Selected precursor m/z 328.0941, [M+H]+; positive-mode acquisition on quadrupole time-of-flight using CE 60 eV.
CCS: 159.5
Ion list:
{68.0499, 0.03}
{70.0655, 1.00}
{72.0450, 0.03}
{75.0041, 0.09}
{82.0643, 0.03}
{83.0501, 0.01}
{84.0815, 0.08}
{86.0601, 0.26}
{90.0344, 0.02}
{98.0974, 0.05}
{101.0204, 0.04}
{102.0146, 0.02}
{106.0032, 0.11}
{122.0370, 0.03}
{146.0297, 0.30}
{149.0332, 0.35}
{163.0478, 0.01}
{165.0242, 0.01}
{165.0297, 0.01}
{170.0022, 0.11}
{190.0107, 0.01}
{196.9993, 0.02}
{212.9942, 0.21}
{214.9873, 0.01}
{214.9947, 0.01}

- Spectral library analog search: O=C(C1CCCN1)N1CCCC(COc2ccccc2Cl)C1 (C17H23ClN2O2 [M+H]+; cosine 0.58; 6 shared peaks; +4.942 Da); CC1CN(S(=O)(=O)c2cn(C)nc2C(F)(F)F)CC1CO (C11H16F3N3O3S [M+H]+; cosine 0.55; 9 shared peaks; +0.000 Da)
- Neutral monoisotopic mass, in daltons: 327.0864
- Which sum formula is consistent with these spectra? C11H16F3N3O3S
- MS2 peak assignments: 212.9942 C5H4F3N2O2S+, 170.0022 C5H4N3O2S+, 149.0332 C5H4F3N2+, 86.0601 C4H8NO+, 70.0655 C4H8N+
- Neutral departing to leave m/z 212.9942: C6H13NO
- Can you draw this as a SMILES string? FC(F)(F)c1nn(C)cc1S(=O)(=O)N1CCCOC(C)C1
